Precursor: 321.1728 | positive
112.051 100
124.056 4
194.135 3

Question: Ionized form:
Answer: [M+H]+
Question: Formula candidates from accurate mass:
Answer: C8H23ClF2N8O (+1.2 ppm), C16H21FN4O2 (+2.1 ppm), C16H24N4OS (-4.9 ppm), C19H20N4O (+5.7 ppm), C14H20F4N4 (+9.7 ppm); 28 CHNOPSFCl formulas within 10 ppm
Question: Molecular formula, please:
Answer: C16H21FN4O2
Question: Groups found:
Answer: amide, benzene ring, aryl fluoride
Question: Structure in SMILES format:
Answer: C(=O)(Cn1ncn(C)c1=O)N(CC(C)(C)C)c1ccc(F)cc1
Question: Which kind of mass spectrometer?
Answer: Bruker timsTOF Pro 2
Question: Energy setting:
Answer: 40 eV
Question: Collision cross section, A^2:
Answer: 172.9
